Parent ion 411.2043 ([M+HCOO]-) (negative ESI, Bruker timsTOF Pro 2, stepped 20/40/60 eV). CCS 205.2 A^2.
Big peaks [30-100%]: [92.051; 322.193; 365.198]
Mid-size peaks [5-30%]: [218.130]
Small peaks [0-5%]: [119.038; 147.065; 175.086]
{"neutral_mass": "366.2056", "candidate_formulas": "C21H26N4O2 (+1.4 ppm), C11H27FN10OS (-3.6 ppm), C9H23F5N10 (+9.2 ppm); 42 CHNOPSFCl formulas within 10 ppm", "formula": "C21H26N4O2", "smiles": "NC(=O)Nc1ccc(C(=O)NCC2CCN(CCc3ccccc3)C2)cc1"}
